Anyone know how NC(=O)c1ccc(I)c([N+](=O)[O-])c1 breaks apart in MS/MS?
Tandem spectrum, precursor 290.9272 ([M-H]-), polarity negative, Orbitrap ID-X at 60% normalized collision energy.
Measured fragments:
41.9981	100 (CNO-),
126.9045	23 (I-),
45.9930	3 (NO2-)
